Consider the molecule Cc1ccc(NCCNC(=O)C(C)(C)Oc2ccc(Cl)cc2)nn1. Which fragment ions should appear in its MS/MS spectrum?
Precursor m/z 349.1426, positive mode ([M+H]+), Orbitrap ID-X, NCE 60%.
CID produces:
44.049, 10 / 69.033, 13 / 70.041, 8 / 81.057, 5 / 94.052, 7 / 95.060, 9 / 98.060, 29 / 109.063, 19
110.071, 100 / 112.075, 42 / 113.083, 38 / 122.071, 17 / 123.079, 7 / 134.071, 48 / 135.079, 8 / 136.086, 87
159.041, 10 / 159.066, 4 / 203.129, 7 / 221.139, 6
